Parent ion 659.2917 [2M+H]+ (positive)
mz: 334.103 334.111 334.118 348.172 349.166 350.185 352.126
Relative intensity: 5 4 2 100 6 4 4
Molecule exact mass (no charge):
329.1427
Formula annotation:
C19H20FNO3
MS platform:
Bruker timsTOF Pro 2
CE:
20 eV
Collision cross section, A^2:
257.2
